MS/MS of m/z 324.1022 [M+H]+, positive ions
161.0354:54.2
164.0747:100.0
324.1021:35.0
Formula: C14H17N3O4S
Rdbe: 8
Smiles: C(=O)(c1c[nH]nc1-c1ccoc1)N1CCC(CS(C)(=O)=O)C1
Instrument: Bruker timsTOF Pro 2
Collision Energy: 20 eV
Ccs: 168.4
